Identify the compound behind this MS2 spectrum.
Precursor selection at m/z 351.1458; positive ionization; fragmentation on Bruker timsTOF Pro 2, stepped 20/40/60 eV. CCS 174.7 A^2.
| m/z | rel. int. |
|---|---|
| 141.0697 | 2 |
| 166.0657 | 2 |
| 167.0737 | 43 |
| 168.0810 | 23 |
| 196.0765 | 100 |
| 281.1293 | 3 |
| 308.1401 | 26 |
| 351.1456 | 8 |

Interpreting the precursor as [M+H]+ gives M = 351.1458 - 1.0073, i.e. 350.1385 Da.
Note: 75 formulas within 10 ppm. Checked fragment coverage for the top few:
C16H19FN4O4 -1.5 ppm, 100%
C19H18N4O3 +1.8 ppm, 100%
C11H22N6O5S +3.7 ppm, 100%
C14H19ClN8O +4.3 ppm, 100%
Tied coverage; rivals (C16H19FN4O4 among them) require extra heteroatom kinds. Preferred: C19H18N4O3, +1.8 ppm, RDBE 13.
Annotated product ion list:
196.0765 C13H10NO+, loss of C6H9N3O2
168.0810 C12H10N+, loss of C7H9N3O3
167.0737 C12H9N+, loss of C7H10N3O3
Which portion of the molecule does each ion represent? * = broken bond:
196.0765 *C(=O)c1cccc(-c2ccccn2)c1C
168.0810 *c1cccc(-c2ccccn2)c1C
167.0737 *c1cccc(-c2ccccn2)c1C
Result: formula C19H18N4O3, SMILES Cc1c(C(=O)N2CCOC(c3ncon3)C2)cccc1-c1ccccn1
